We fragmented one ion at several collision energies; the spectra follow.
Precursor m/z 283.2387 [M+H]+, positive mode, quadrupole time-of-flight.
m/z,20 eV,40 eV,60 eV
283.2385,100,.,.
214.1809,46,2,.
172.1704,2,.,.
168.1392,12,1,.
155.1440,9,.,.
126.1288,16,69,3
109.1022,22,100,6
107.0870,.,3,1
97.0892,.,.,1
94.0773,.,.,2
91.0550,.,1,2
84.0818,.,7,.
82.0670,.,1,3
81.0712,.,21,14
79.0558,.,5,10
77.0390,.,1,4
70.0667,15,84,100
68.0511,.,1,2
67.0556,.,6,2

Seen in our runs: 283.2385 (C16H31N2O2+) tops the low-energy scan, 70.0667 (C4H8N+) tops the high-energy scan.
FRAGMENTS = 214.1809 C12H24NO2+; 168.1392 C10H18NO+; 126.1288 C8H16N+; 109.1022 C8H13+; 81.0712 C6H9+; 70.0667 C4H8N+
FORMULA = C16H30N2O2
SMILES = CCOC1CC(NC(=O)CC2CCCN2)C1(CC)CC
